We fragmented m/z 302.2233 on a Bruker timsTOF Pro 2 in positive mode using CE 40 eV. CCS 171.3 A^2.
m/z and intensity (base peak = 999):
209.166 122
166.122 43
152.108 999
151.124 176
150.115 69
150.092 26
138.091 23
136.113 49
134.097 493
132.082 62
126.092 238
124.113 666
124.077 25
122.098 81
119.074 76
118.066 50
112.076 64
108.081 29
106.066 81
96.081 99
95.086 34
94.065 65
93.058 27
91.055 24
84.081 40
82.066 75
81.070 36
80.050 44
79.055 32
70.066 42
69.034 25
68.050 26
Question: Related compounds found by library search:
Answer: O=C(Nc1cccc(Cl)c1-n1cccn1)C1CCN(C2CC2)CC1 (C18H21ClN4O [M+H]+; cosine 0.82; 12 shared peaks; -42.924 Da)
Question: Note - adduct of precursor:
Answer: [M+H]+
Question: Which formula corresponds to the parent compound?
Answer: C18H27N3O
Question: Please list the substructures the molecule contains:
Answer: amide, tertiary amine, aniline nitrogen, benzene ring, piperidine
Question: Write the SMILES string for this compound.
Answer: CC(CNc1ccccc1)NC(=O)C1CCN(C2CC2)CC1
